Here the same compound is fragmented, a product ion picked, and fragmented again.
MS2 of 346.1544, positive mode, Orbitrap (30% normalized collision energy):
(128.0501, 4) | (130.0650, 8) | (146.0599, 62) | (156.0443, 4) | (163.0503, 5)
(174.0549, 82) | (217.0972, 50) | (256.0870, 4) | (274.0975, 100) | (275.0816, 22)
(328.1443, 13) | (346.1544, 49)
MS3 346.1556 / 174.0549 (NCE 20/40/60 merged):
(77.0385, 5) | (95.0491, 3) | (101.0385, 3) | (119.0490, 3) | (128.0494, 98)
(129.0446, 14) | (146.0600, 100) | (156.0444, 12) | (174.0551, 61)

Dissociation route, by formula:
C21H20N3O2+, minus C11H12N2 gives C10H8NO2+
ADDUCT: [M+H]+
FORMULA: C21H19N3O2
SMILES: CCC1COC(c2ccccc2NC(=O)c2ccc3ccccc3n2)=N1
